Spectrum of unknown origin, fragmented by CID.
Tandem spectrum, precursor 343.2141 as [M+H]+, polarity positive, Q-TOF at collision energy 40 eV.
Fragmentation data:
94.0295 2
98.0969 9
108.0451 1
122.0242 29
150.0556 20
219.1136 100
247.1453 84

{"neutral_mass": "342.2056", "precursor_ion": "C19H27N4O2+", "fragments": "247.1453 C14H19N2O2+; 219.1136 C12H15N2O2+; 122.0242 C6H4NO2+", "formula": "C19H26N4O2", "rdbe": "9", "groups": "amide; pyridine; piperidine; pyrazole", "name": "5-{2-[(3,5-dimethyl-1H-pyrazol-1-yl)methyl]piperidine-1-carbonyl}-2-ethoxypyridine", "smiles": "CCOc1ccc(C(=O)N2CCCCC2Cn2nc(C)cc2C)cn1"}
